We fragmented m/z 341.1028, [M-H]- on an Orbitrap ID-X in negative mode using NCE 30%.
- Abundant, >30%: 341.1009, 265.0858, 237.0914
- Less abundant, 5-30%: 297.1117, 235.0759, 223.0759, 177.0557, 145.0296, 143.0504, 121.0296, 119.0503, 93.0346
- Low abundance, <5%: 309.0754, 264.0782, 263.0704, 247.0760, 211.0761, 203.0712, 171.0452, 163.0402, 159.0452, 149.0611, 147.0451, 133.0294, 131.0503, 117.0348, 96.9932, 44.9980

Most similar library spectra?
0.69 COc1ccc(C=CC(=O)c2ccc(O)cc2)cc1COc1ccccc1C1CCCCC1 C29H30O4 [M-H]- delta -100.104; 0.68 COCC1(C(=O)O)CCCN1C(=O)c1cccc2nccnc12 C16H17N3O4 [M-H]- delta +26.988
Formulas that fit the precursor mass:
C9H16F2N6O6 (+0.4 ppm), C19H18O6 (-0.8 ppm), C12H24ClN2O5P (-3.1 ppm), C13H24Cl2N2O4 (-3.6 ppm), C16H19FO7 (-4.1 ppm); 42 CHNOPSFCl formulas within 5 ppm
Which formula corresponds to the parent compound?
C19H18O6
Main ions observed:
265.0858 C17H13O3-; 237.0914 C16H13O2-; 177.0557 C10H9O3-; 145.0296 C9H5O2-; 143.0504 C10H7O-; 121.0296 C7H5O2-; 119.0503 C8H7O-; 93.0346 C6H5O-
Class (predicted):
1-hydroxy-2-unsubstituted benzenoids
Structure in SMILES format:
COC(=O)C1C(c2ccc(O)cc2)C(C(=O)O)C1c1ccc(O)cc1
